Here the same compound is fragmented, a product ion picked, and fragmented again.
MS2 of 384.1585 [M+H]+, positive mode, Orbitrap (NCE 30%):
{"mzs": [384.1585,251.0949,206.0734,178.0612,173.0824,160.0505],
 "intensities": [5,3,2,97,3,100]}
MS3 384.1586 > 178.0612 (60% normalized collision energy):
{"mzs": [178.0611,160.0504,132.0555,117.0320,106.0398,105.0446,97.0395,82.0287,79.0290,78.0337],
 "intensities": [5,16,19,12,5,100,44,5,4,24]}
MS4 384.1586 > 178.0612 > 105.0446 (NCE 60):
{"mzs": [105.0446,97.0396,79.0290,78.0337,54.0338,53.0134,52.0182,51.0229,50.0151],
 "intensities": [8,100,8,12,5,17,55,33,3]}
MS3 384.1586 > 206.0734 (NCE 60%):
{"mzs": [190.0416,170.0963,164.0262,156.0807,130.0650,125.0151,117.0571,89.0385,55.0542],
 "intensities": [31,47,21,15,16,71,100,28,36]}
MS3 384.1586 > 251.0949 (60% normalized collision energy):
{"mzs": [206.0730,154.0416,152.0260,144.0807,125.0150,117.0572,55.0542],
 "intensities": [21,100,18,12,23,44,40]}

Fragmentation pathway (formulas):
C20H23ClN5O+ -(C8H10N4O)-> C12H13ClN+
C20H23ClN5O+ -(C7H7N3)-> C13H16ClN2O+
1. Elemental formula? C20H22ClN5O
2. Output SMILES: c1(C(=O)NCC2CCN(c3cc(Cl)ccc3C)C2)c(C)nn2cccnc12
